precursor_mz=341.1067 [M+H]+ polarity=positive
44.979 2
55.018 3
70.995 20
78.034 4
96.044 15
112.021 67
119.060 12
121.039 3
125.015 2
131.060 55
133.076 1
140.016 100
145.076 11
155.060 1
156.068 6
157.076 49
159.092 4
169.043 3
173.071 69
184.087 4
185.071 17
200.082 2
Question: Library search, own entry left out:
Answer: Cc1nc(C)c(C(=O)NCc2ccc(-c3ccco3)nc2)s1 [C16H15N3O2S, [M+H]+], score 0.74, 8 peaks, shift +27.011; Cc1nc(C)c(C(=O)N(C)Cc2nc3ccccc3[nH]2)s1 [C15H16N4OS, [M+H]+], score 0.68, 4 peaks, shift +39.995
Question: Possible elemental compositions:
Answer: C17H16N4O2S (+0.1 ppm), C17H22ClO3P (-0.3 ppm), C12H20O11 (-3.3 ppm), C14H23ClFO4P (-3.6 ppm); 44 CHNOPSFCl formulas within 5 ppm
Question: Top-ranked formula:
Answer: C17H16N4O2S
Question: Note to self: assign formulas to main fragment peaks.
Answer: 173.071 C10H9N2O+; 157.076 C10H9N2+; 140.016 C6H6NOS+; 131.060 C8H7N2+; 112.021 C5H6NS+
Question: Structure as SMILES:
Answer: Cc1nc(C)c(C(=O)N2CCc3nc4ccccn4c(=O)c3C2)s1
Question: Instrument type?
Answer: Orbitrap ID-X
Question: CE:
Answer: NCE 60
